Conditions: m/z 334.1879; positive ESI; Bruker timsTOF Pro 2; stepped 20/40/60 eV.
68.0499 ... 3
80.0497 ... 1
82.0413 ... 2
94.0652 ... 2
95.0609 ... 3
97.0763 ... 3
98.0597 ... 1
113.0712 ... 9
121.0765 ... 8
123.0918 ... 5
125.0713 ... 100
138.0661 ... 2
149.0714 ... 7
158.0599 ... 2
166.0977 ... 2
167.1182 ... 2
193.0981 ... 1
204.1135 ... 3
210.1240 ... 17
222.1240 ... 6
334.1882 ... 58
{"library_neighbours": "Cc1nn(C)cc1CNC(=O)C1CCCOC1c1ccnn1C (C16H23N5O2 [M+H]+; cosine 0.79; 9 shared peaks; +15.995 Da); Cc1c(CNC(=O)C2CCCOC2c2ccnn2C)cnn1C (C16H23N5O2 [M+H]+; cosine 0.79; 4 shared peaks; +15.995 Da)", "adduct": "[M+H]+", "neutral_mass": "333.1801", "formula": "C16H23N5O3", "rdbe": "8", "smiles": "COc1nn(C)cc1CNC(=O)c1c2c(nn1C)C(C)OC(C)C2"}
